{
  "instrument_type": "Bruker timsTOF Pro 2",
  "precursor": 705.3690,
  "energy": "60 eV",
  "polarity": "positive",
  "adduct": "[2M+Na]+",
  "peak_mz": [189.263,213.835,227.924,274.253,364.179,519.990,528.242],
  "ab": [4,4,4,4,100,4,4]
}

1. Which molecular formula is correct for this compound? C20H24FN3O
2. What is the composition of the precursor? C40H48F2N6NaO2+
